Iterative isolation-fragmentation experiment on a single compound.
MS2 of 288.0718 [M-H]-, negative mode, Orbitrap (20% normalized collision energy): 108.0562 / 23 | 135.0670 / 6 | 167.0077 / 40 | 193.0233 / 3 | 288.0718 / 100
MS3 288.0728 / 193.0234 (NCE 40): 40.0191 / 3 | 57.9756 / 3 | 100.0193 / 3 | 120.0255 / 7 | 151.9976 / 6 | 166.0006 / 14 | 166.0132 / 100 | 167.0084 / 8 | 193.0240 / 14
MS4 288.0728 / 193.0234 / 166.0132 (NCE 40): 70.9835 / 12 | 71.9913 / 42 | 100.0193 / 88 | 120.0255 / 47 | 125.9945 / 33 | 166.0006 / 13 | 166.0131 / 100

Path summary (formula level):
C13H11FN5S-, minus C4H5N3 gives C9H6FN2S-, minus CHN gives C8H5FNS-
What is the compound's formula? C13H12FN5S
Which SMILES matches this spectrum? Cc1nc(C2CN(c3nc4cccc(F)c4s3)C2)n[nH]1
